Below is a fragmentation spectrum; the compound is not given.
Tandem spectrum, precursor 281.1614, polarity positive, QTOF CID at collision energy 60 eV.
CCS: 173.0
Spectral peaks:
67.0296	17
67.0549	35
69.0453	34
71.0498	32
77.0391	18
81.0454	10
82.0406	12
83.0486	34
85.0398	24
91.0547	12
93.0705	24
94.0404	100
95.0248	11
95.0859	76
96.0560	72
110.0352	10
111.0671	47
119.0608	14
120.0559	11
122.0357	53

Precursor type [M+H]+; M(neutral) = 281.1614 - 1.0073 = 280.1541 Da.
Filtering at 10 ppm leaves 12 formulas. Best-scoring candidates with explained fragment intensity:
C13H20N4O3 +2.1 ppm, 100%
C11H22F2N4S +2.9 ppm, 56%
C11H25N2O4P -3.8 ppm, 46%
C11H17FN8 -6.8 ppm, 93%
Annotation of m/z 95.0248 as C4H3N2O+ requires C13H20N4O3; C11H17FN8 cannot supply it.
Fragment-based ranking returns C13H20N4O3; error = +2.1 ppm, RDBE = 6.
Explained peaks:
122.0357 C5H4N3O+, loss of C8H17NO2
111.0671 C4H7N4+, loss of C9H14O3
96.0560 C4H6N3+, loss of C9H15NO3
95.0859 C7H11+, loss of C6H10N4O3
94.0404 C4H4N3+, loss of C9H17NO3
83.0486 C5H7O+, loss of C8H14N4O2
71.0498 C4H7O+, loss of C9H14N4O2
69.0453 C3H5N2+, loss of C10H16N2O3
67.0549 C5H7+, loss of C8H14N4O3
Putative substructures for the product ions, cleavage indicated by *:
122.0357 *c1cnn(CC(N)=O)c1
96.0560 *Cn1cc(N*)cn1
94.0404 *Cn1cc(N*)cn1
83.0486 *C1CCCOC1*
Conclusion: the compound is CCC1OCCCC1C(=O)Nc1cnn(CC(N)=O)c1, formula C13H20N4O3.
